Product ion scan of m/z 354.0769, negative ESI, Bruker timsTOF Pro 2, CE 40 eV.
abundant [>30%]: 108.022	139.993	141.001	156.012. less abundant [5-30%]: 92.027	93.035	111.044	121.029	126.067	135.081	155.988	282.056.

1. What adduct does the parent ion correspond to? [M-H]-
2. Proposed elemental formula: C14H17N3O6S
3. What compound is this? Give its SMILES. CCOc1ccc(S(=O)(=O)Nc2cc(OC)n(C)n2)cc1C(=O)O
